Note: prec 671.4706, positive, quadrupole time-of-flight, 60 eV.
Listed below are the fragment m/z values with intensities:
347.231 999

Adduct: [2M+Na]+
Neutral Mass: 324.2413
Formula: C18H32N2O3
Fragments: 347.231 C18H32N2NaO3+
